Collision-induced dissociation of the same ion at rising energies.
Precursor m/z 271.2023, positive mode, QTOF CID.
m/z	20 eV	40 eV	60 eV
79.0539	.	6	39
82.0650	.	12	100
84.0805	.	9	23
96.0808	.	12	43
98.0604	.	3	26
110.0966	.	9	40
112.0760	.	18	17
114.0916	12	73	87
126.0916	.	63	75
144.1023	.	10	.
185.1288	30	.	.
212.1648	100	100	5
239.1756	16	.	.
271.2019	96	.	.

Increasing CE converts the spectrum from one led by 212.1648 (C12H22NO2+) to one led by 82.0650 (C5H8N+).
adduct	[M+H]+
formula	C14H26N2O3
smiles	CNC(=O)C1(COC)CCCN1CCC1(O)CCC1
